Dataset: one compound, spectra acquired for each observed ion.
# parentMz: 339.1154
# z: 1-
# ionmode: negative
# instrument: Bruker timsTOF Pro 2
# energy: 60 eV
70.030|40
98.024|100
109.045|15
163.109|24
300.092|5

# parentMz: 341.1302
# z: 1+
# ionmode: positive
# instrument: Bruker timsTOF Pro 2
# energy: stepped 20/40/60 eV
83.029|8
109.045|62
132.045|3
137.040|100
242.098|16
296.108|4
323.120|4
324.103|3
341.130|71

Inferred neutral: 340.1227 from 339.1154 as [M-H]-, 340.1229 from 341.1302 as [M+H]+
{"formula": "C19H17FN2O3", "fragments": "from the [M-H]- precursor, 109.045 C7H6F-; 98.024 C4H4NO2-; 70.030 C3H4NO-", "smiles": "c1(C(=O)Nc2ccc(CC3CC(=O)NC3=O)cc2)cc(F)ccc1C"}
